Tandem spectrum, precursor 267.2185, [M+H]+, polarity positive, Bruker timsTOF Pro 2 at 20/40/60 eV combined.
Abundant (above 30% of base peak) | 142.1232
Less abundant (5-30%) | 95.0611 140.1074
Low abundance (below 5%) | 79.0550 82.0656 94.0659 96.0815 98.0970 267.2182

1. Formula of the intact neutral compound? C14H26N4O
2. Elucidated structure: OCCN1CCC(CN(C)Cc2nccn2C)CC1
